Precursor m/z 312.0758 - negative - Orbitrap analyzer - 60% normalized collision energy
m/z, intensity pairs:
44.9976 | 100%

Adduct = [M+HCOO]-
Formula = C12H14ClN3O2
Groups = alcohol, pyrimidine, aryl chloride
Smiles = OCC1CC(n2ccc3c(Cl)ncnc32)CC1O
